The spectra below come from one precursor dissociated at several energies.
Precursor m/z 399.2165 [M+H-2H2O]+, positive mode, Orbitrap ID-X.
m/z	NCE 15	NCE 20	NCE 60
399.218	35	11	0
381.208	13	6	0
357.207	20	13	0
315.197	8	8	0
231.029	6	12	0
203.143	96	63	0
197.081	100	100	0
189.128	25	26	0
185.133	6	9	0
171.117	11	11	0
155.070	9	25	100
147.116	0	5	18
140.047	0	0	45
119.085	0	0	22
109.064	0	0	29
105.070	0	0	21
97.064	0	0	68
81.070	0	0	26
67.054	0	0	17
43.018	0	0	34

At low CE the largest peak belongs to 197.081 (C10H13O4+); by high CE, 155.070 (C8H11O3+) is largest.
Assign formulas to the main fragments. 381.208 C24H29O4+; 357.207 C22H29O4+; 203.143 C14H19O+; 197.081 C10H13O4+; 189.128 C13H17O+; 171.117 C13H15+; 155.070 C8H11O3+; 147.116 C11H15+
Predicted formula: C24H34O7
Natural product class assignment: Polyketides / Linear polyketides
Annotation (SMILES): c1(OC)c(C)c(C(C)(O)C(O)C(C)=CC(C)=CC2(C)OC(C)C3(C)OC23)oc(=O)c1C
Common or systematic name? Verrucosidinol
Organisms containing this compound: Penicillium aurantiogriseum
